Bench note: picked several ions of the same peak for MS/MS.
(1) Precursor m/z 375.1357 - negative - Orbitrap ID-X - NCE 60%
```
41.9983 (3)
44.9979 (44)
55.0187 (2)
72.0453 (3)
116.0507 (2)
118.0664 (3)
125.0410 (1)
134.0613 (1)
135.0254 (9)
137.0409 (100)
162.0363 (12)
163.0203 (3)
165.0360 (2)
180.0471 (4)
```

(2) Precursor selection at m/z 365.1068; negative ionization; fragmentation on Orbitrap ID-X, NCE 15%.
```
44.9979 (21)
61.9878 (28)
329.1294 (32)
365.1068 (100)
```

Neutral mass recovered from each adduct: 330.1375 from 375.1357 as [M+HCOO]-, 330.1374 from 365.1068 as [M+Cl]-.
Q: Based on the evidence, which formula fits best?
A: C18H19FN2O3
Q: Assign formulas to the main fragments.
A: from the [M+Cl]- precursor, 329.1294 C18H18FN2O3-
Q: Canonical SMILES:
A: O=C(NCC(CO)Cc1cccnc1)C1Cc2cc(F)ccc2O1
